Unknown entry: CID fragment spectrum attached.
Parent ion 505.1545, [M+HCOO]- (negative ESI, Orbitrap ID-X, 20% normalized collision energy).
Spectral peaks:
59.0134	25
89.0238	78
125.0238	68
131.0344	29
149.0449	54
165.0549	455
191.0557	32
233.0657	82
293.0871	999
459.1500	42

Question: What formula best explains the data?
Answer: C20H28O12
Question: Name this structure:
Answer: Apiopaeonoside
Question: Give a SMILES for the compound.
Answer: COc1ccc(C(C)=O)c(OC2OC(COC3OCC(O)(CO)C3O)C(O)C(O)C2O)c1
Question: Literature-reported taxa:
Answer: Paeonia suffruticosa
